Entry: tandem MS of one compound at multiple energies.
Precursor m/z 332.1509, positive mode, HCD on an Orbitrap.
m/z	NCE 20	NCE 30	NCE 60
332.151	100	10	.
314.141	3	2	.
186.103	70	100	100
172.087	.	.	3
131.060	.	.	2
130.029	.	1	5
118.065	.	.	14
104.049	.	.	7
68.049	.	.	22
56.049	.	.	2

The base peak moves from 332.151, C19H18N5O+, at the lowest energy to 186.103, C11H12N3+, at the highest.
Q: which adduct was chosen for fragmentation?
[M+H]+
Interpreted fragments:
186.103 C11H12N3+, 118.065 C8H8N+
Q: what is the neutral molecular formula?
C19H17N5O
Give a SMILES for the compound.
Cn1c(CCNC(=O)c2cccc(C#N)c2)nnc1-c1ccccc1
